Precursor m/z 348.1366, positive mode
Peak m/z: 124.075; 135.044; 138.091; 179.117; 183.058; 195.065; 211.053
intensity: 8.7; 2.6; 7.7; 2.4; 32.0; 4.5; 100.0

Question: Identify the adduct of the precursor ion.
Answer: [M+H]+
Question: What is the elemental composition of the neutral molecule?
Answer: C17H21N3O3S
Question: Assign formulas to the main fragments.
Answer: 211.053 C9H11N2O2S+, 183.058 C8H11N2OS+, 138.091 C8H12NO+, 124.075 C7H10NO+
Question: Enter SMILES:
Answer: CCCc1cc(=O)nc(SCC(=O)Nc2ccc(OCC)cc2)[nH]1
Question: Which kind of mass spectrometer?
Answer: Orbitrap ID-X
Question: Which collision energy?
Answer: NCE 30
